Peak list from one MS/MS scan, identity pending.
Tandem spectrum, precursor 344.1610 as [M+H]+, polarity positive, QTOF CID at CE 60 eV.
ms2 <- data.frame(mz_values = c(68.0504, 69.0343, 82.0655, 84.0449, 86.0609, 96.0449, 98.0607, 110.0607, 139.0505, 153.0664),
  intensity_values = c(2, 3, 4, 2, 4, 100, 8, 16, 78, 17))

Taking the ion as [M+H]+, the neutral mass is 344.1610 - 1.0073 = 343.1537 Da.
Note: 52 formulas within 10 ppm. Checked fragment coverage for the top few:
C11H21N9O2S -0.5 ppm, 100%
C18H21N3O4 +1.5 ppm, 100%
C15H22FN3O5 -1.8 ppm, 100%
Rather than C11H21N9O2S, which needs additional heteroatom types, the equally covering C18H21N3O4 is selected (+1.5 ppm, RDBE 10).
Consistent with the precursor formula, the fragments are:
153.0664 C7H9N2O2+, loss of C11H13NO2
139.0505 C6H7N2O2+, loss of C12H15NO2
110.0607 C6H8NO+, loss of C12H14N2O3
98.0607 C5H8NO+, loss of C13H14N2O3
96.0449 C5H6NO+, loss of C13H16N2O3
Here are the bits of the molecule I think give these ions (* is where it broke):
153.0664 *CCc1c(C)[nH]c(=O)[nH]c1=O
139.0505 *Cc1c(C)[nH]c(=O)[nH]c1=O
Record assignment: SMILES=O=C(CCc1c(C)[nH]c(=O)[nH]c1=O)N1CCOCC1c1ccccc1; formula=C18H21N3O4
